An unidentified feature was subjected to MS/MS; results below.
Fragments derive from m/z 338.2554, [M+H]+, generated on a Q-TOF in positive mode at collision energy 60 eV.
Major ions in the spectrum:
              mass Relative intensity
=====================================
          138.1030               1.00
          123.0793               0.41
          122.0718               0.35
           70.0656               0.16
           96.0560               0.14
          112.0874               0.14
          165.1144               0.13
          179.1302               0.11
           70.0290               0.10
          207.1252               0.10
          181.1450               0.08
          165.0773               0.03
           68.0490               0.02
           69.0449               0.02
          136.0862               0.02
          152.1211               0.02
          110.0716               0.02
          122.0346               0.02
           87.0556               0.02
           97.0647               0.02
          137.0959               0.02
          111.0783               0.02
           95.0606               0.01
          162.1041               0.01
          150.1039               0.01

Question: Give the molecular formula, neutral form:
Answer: C17H31N5O2
Question: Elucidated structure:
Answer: CCC(CC)(CNC(=O)N1CCn2c(C(C)C)nnc2C1C)OC
